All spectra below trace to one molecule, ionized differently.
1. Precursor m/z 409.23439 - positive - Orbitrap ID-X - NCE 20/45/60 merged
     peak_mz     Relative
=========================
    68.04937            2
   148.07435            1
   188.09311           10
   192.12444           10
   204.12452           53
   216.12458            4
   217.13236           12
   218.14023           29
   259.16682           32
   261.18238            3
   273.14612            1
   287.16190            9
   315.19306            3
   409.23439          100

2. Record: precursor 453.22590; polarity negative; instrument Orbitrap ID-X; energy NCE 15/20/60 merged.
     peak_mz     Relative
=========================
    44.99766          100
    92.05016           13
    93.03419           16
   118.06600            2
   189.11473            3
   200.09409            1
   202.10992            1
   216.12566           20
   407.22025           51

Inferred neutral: 408.2271 from 409.23439 as [M+H]+, 408.2277 from 453.22590 as [M+HCOO]-
Formula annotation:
C22H28N6O2
Peak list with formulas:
from the [M+HCOO]- precursor, 407.22025 C22H27N6O2-, 216.12566 C11H14N5-, 93.03419 C6H5O-, 92.05016 C6H6N-
So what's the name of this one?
1-(4-{3-METHYL-5-PROPYL-[1,2,4]TRIAZOLO[4,3-A]PYRIMIDIN-7-YL}PIPERAZIN-1-YL)-2-PHENOXYPROPAN-1-ONE
Translate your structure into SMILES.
CCCc1cc(N2CCN(C(=O)C(C)Oc3ccccc3)CC2)nc2nnc(C)n12
